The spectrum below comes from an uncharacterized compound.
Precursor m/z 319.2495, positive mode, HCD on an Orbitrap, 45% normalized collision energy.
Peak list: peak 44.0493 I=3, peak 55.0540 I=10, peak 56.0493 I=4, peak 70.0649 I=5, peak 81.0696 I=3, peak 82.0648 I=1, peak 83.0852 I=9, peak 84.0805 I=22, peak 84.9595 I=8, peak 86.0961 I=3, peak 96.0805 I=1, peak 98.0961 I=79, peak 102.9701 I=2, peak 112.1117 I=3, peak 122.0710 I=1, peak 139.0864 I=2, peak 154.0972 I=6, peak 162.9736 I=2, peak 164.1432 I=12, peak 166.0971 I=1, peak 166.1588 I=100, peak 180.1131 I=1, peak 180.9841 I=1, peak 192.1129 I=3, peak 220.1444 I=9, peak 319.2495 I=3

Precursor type [M+H]+; M(neutral) = 319.2495 - 1.0073 = 318.2422 Da.
Exam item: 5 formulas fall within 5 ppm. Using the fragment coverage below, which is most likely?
C18H30N4O +0.8 ppm, 96%
C18H38S2 +2.3 ppm, 6%
C15H31FN4O2 -2.8 ppm, 84%
C16H35N2O2P -4.4 ppm, 84%
C17H35ClN2O -4.9 ppm, 47%
Note: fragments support C18H30N4O best. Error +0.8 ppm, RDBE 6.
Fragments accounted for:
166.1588 C11H20N+, loss of C7H11N3O
164.1432 C11H18N+, loss of C7H13N3O
98.0961 C6H12N+, loss of C12H19N3O
84.0805 C5H10N+, loss of C13H21N3O; tetrahydropyridinium (piperidine type)
55.0540 C4H7+, loss of C14H24N4O
Fragment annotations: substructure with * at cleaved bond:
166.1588 *C1CCN(CC2CCCC2)CC1
164.1432 *C1CCN(CC2CCCC2)CC1
84.0805 *C1CCN(*)CC1
55.0540 *CCCC*
Result: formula C18H30N4O, SMILES C1CC(Nc2cc(C)nc(COC)n2)CCN1CC1CCCC1
